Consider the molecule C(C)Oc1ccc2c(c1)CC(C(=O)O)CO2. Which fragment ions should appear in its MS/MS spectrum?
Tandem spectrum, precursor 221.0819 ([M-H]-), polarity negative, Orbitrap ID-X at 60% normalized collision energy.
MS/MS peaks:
strong (>30%): 148.052
medium (5-30%): 133.029 147.044
weak (<5%): 121.029
